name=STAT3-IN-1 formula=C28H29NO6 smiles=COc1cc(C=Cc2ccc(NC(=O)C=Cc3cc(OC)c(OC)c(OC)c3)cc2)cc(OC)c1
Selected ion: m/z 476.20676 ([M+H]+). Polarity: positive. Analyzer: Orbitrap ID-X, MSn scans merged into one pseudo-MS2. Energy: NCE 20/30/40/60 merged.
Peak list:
No.,mass,Relative,label
1,91.05419,19,C7H7+
2,102.04635,19,C8H6+
3,147.04401,21,C9H7O2+
4,163.03897,29,C9H7O3+
5,175.03904,13,C10H7O3+
6,190.06250,36,C11H10O3+
7,193.08595,29,C11H13O3+
8,221.08105,100,C12H13O4+
